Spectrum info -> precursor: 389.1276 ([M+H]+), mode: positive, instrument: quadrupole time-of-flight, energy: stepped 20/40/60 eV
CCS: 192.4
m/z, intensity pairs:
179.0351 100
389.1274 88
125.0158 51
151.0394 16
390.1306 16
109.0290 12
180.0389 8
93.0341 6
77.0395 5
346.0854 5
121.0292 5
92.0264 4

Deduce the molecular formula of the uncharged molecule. C20H21ClN2O4. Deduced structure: O=C(O)COc1cccc(C(=O)N2CCN(Cc3ccccc3Cl)CC2)c1.
